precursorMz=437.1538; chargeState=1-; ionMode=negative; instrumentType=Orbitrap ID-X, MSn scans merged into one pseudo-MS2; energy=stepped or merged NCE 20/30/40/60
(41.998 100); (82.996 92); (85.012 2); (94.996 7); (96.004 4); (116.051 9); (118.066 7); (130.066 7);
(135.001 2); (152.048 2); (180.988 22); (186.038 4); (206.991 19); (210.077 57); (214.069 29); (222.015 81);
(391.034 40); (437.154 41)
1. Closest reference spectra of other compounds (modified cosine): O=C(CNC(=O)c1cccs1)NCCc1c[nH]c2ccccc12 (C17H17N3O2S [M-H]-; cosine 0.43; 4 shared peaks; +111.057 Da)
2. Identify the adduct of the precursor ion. [M-H]-
3. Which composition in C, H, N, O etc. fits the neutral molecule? C24H26N2O4S
4. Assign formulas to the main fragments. 210.077 C10H12NO4-; 82.996 C4H3S-; 41.998 CNO-
5. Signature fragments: 41.998 = cyanate
6. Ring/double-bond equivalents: 13
7. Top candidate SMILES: COc1cc(C(=O)NCC(c2cccs2)N2CCc3ccccc32)cc(OC)c1OC
